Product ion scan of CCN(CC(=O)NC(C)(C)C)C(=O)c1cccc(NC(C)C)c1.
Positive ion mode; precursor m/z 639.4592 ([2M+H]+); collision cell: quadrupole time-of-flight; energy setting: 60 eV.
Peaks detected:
DOMINANT, above 30% of base peak	162.0914 [C10H12NO+]
INTERMEDIATE, 5-30%	148.1108 [C10H14N+], 219.1507 [C13H19N2O+]
MINOR, below 5%	134.0988
Collision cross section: 257.1
